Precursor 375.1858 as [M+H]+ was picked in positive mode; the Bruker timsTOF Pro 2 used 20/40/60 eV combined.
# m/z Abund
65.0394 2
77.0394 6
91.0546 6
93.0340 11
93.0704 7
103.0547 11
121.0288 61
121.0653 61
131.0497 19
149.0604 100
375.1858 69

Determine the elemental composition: C19H26N4O2S. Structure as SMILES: CCOc1ccccc1C(=O)N1CCN(c2nnc(C(C)(C)C)s2)CC1. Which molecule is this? 1-(5-tert-butyl-1,3,4-thiadiazol-2-yl)-4-(2-ethoxybenzoyl)piperazine.
